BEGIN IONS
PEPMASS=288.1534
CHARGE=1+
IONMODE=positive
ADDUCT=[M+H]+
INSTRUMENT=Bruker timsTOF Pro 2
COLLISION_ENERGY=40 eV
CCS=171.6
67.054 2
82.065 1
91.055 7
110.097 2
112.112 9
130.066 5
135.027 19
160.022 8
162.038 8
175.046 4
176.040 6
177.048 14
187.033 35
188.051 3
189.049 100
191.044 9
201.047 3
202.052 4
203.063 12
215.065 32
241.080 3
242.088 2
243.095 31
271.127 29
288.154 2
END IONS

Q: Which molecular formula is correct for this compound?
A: C16H21N3S
Q: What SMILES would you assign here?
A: NCCC1CCN(c2ncc(-c3ccccc3)s2)CC1
